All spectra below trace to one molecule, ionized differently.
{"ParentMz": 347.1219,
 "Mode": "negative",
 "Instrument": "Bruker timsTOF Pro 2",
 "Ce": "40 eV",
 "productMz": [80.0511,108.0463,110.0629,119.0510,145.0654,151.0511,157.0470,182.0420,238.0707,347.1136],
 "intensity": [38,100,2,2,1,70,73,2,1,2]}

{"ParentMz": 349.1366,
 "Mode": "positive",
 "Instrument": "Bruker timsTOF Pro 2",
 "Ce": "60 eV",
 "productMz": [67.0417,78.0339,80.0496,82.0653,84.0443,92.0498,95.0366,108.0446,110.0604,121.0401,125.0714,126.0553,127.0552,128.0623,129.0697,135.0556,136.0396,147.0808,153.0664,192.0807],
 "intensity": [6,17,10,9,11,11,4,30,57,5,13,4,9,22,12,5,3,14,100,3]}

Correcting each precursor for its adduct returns 348.1292 from 347.1219 as [M-H]-; 348.1293 from 349.1366 as [M+H]+.
Q: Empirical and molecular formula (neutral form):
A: C18H18F2N2O3
Q: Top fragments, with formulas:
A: from the [M-H]- precursor, 157.0470 C8H7F2O-, 151.0511 C7H7N2O2-, 80.0511 C5H6N-
Q: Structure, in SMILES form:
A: Cn1ccc(C(=O)NC2CCCc3cc(OC(F)F)ccc32)cc1=O
